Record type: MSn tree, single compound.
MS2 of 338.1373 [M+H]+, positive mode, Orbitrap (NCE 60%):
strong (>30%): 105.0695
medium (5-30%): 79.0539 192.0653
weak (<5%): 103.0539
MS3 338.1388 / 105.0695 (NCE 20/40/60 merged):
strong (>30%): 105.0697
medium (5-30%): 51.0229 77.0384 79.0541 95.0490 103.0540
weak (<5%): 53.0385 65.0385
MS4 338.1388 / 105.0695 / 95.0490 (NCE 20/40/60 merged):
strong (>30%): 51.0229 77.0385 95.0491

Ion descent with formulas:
C20H20NO4+, minus C12H11NO4 gives C8H9+
Question: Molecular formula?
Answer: C20H19NO4
Question: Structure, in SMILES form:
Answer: COC(=O)c1cc(OCc2ccccc2C)c2cc(OC)ccc2n1
